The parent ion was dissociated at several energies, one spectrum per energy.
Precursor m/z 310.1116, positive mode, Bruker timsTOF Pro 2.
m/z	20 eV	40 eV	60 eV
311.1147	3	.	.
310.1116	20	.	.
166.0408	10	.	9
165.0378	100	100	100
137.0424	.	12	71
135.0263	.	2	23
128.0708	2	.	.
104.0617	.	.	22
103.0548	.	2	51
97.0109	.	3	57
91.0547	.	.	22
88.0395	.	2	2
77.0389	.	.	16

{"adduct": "[M+H]+", "fragments": "165.0378 C9H9OS+; 137.0424 C8H9S+; 135.0263 C8H7S+; 97.0109 C5H5S+", "formula": "C15H19NO4S", "smiles": "O=C(O)CC1CN(C(=O)c2csc3c2CCCC3)CCO1", "name": "2-[4-(4,5,6,7-tetrahydro-1-benzothiophene-3-carbonyl)morpholin-2-yl]acetic acid"}
